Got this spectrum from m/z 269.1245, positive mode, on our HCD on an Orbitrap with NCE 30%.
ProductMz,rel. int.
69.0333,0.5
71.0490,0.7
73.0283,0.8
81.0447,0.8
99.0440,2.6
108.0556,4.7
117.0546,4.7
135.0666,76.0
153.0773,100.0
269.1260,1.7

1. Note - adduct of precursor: [M+H]+
2. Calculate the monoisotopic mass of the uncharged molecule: 268.1172
3. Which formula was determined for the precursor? C11H17N4O4+
4. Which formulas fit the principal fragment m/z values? 153.0773 C6H9N4O+; 135.0666 C6H7N4+; 117.0546 C5H9O3+; 108.0556 C5H6N3+
5. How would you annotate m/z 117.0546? C5H9O3+
6. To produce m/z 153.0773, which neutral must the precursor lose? C5H8O3
7. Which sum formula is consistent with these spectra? C11H16N4O4
8. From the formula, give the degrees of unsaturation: 6
9. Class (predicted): Imidazodiazepines
10. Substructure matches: alcohol, aniline nitrogen, imidazole
11. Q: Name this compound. pentostatin
12. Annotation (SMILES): OCC1OC(n2cnc3c2NC=NCC3O)CC1O
